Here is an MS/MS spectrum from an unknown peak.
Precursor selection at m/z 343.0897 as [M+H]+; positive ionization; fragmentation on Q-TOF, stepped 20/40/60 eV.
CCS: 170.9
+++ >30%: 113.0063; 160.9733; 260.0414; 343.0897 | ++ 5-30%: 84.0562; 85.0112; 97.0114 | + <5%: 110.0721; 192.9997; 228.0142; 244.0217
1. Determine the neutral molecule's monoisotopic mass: 342.0820
2. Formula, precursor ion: C13H19N4O3S2+
3. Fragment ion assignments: 260.0414 C10H14NO3S2+; 160.9733 C5H5O2S2+; 97.0114 C5H5S+
4. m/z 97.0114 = C5H5S+
5. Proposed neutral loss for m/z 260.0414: C3H5N3
6. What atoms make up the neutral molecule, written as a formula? C13H18N4O3S2
7. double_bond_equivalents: 7
8. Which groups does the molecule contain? methoxy; sulfonamide; pyrrolidine; thiophene
9. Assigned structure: COC1CC(c2nncn2C)N(S(=O)(=O)c2ccc(C)s2)C1
10. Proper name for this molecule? 3-[(2S,4R)-4-methoxy-1-[(5-methylthiophen-2-yl)sulfonyl]pyrrolidin-2-yl]-4-methyl-4H-1,2,4-triazole
